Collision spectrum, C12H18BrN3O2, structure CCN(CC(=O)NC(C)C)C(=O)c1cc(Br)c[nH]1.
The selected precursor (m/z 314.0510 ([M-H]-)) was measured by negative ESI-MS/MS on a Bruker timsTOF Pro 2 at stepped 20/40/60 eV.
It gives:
strong (>30%): 78.919 [Br-] 143.946 [C4H3BrN-] 228.999 [C8H10BrN2O-] 314.051 [C12H17BrN3O2-]
medium (5-30%): 102.057 143.119 [C7H15N2O-] 170.933 [C5H2BrNO-] 225.939 [C7H3BrN2O2-]
weak (<5%): 168.941 [C5H2BrN2-] 200.966 [C6H6BrN2O-] 214.983 [C7H8BrN2O-] 254.977 [C9H8BrN2O2-]
CCS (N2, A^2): 163.5
